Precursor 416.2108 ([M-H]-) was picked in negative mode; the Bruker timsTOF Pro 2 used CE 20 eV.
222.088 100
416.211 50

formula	C21H28FN5O3
fragments	222.088 C10H12N3O3-
smiles	CC1CN(c2cccc(F)c2)CCN1C(=O)NCC1CCCC12NC(=O)N(C)C2=O
